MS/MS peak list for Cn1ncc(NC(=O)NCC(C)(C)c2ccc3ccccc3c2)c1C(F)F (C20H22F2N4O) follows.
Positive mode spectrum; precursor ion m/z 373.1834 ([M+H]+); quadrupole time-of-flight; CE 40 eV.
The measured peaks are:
(141.070, 100); (128.062, 78); (154.042, 60) C6H5FN3O+; (151.062, 35) C6H7N4O+; (183.117, 13); (155.086, 13) C12H11+; (171.068, 9) C6H8FN4O+; (174.048, 7) C6H6F2N3O+
(74.041, 3); (205.110, 2) C10H13N4O+
